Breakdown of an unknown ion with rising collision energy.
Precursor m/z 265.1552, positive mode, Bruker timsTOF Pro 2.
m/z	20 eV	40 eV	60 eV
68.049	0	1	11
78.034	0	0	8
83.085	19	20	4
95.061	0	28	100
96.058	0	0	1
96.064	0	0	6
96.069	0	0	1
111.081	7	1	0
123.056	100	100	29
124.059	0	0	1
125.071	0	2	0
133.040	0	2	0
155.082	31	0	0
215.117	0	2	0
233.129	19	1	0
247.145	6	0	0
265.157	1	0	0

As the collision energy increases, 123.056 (C6H7N2O+) gives way to 95.061 (C5H7N2+) as the dominant ion.
Adduct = [M+H]+
Fragments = 233.129 C13H17N2O2+, 155.082 C7H11N2O2+, 123.056 C6H7N2O+, 95.061 C5H7N2+, 83.085 C6H11+, 68.049 C4H6N+
Formula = C14H20N2O3
Smiles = c1(C(=O)OC)[nH]c(C)cc1NC(=O)CC1CCCC1
